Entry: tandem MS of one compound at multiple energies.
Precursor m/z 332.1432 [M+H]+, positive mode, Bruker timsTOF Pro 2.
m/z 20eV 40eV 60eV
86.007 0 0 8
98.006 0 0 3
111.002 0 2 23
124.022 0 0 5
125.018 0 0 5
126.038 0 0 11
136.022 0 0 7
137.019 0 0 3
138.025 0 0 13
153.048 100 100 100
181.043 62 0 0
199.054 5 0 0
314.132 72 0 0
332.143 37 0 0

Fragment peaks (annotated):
314.132 C17H20N3OS+, 181.043 C8H9N2OS+, 153.048 C7H9N2S+, 138.025 C6H6N2S+, 126.038 C6H8NS+, 111.002 C4H3N2S+
Chemical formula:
C17H21N3O2S
SMILES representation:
O=C(NCC(O)Cc1ccccc1)C1CCCN1c1nccs1
